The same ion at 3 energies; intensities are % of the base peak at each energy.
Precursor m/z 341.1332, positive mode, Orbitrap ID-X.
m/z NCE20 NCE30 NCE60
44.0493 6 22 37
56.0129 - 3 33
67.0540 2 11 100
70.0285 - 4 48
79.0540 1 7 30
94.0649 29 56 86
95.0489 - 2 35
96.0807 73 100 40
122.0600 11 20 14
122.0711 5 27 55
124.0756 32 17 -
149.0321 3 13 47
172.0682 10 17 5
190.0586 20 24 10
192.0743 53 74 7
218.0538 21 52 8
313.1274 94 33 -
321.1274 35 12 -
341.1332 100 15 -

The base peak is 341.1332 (C14H16F3N6O+) when the collision energy is low and 67.0540 (C5H7+) when it is high.
Precursor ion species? [M+H]+. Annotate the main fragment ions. 321.1274 C14H15F2N6O+; 218.0538 C8H7F3N3O+; 192.0743 C7H9F3N3+; 190.0586 C7H7F3N3+; 172.0682 C7H8F2N3+; 149.0321 C5H4F3N2+; 124.0756 C7H10NO+; 122.0711 C6H8N3+. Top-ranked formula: C14H15F3N6O. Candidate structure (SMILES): O=C(C1CCc2n[nH]nc2C1)N1CCn2c(cnc2C(F)(F)F)C1.
